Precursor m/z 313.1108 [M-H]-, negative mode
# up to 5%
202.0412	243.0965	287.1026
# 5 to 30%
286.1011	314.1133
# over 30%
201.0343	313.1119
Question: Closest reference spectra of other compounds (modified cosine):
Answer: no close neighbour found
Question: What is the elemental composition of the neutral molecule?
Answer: C16H15FN4O2
Question: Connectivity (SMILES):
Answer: N#Cc1nc(-c2ccc(F)cc2)oc1N1CCC(C(N)=O)CC1
Question: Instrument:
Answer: Bruker timsTOF Pro 2
Question: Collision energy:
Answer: 20 eV
Question: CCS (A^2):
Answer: 175.6
